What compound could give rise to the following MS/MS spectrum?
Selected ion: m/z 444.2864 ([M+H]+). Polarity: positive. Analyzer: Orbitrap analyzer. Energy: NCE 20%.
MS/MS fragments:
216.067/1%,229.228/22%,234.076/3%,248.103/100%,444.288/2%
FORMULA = C25H37N3O4
SMILES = CCCCCCCCCCCCC(=O)NNC(=O)c1c(O)c2ccccc2n(CC)c1=O
